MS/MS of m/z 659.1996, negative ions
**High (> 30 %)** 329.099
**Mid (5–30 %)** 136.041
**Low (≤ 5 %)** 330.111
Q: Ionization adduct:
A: [2M-H]-
Q: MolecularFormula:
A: C17H18N2O3S
Q: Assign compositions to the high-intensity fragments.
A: 136.041 C7H6NO2-
Q: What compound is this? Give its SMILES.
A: CN1C(=O)CCC(NC(=O)c2cccc(O)c2)C1c1cccs1
Q: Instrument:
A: Bruker timsTOF Pro 2
Q: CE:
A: 20/40/60 eV combined
Q: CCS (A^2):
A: 244.7
